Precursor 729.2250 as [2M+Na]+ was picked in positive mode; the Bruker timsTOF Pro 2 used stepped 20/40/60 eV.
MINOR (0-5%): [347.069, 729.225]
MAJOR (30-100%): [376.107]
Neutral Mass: 353.1176
Formula: C19H16FN3O3
